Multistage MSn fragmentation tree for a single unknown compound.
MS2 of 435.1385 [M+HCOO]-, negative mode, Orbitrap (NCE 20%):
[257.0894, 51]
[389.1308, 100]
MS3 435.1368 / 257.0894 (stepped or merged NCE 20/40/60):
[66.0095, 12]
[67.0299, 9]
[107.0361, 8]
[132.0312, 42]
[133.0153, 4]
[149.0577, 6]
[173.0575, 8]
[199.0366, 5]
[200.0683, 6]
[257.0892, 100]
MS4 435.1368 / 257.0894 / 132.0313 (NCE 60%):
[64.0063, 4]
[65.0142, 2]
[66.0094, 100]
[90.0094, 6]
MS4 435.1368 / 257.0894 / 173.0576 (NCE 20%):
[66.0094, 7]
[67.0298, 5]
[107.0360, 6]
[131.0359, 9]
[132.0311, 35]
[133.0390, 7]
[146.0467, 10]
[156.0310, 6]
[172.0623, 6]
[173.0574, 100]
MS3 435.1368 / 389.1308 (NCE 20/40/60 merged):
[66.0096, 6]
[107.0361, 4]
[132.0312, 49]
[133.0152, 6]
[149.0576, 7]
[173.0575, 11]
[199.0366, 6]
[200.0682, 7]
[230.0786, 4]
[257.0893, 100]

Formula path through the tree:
C16H19N8O7-, minus CH2O2 gives C15H17N8O5-
Formula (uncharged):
C15H18N8O5
To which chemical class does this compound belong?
Nucleosides, nucleotides, and analogues / Purine nucleosides
So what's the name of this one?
Regadenoson
Top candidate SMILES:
CNC(=O)c1cnn(-c2nc(N)c3ncn(C4OC(CO)C(O)C4O)c3n2)c1
